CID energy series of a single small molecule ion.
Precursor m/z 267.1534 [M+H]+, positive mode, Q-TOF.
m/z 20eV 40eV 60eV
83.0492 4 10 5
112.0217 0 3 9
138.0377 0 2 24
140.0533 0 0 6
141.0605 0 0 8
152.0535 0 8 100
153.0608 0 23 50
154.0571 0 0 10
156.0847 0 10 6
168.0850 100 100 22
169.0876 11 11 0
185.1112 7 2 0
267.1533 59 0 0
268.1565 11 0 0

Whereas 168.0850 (C9H14NS+) is the most intense fragment under gentle conditions, 152.0535 (C8H10NS+) prevails under harsh ones.
FRAGMENTS	168.0850 C9H14NS+, 153.0608 C8H11NS+, 152.0535 C8H10NS+, 138.0377 C7H8NS+
FORMULA	C14H22N2OS
SMILES	CC1CC1C(=O)NCCc1nc(C(C)(C)C)cs1
NAME	N-[2-(4-tert-butyl-1,3-thiazol-2-yl)ethyl]-2-methylcyclopropane-1-carboxamide
